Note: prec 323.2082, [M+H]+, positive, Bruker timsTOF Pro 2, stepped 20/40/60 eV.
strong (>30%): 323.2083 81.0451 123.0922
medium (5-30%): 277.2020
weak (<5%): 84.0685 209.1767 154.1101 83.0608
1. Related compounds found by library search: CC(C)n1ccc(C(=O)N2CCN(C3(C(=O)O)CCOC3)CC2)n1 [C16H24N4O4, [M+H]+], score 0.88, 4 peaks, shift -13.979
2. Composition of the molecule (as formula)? C16H26N4O3
3. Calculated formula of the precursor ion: C16H27N4O3+
4. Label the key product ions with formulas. 277.2020 C15H25N4O+; 123.0922 C7H11N2+; 84.0685 C4H8N2+; 81.0451 C4H5N2+
5. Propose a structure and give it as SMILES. CC(C)n1ccc(CN2CCN(C3(C(=O)O)CCOC3)CC2)n1
6. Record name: 3-(4-{[1-(propan-2-yl)-1H-pyrazol-3-yl]methyl}piperazin-1-yl)oxolane-3-carboxylic acid
